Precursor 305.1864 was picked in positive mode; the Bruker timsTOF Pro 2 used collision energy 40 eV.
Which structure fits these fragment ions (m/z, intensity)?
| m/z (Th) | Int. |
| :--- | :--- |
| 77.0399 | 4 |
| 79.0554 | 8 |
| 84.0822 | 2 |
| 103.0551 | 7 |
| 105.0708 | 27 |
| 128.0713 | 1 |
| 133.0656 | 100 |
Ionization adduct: [M+H]+
Monoisotopic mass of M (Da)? 304.1787
What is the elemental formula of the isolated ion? C17H25N2O3+
Q: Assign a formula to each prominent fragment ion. 133.0656 C9H9O+; 105.0708 C8H9+; 103.0551 C8H7+; 79.0554 C6H7+; 77.0399 C6H5+
Formula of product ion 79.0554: C6H7+
Determine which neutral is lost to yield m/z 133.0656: C8H16N2O2
Assigned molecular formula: C17H24N2O3
Elucidated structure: CCOC(=O)N1CCC(NC(=O)c2ccc(CC)cc2)CC1
